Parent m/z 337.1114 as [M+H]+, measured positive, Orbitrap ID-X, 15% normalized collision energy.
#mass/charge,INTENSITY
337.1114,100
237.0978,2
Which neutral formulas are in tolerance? C12H15F3N4O4 (-1.2 ppm), C7H16ClF3N8O2 (+1.3 ppm), C9H22ClFN4O4S (+2.1 ppm), C12H21ClF4N2S (-2.6 ppm), C15H22F2O2S2 (+3.6 ppm); 38 CHNOPSFCl formulas within 5 ppm
Formula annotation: C12H15F3N4O4
Any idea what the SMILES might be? Cn1c(=O)cc(N2CCC(NC(=O)OCC(F)(F)F)C2)[nH]c1=O
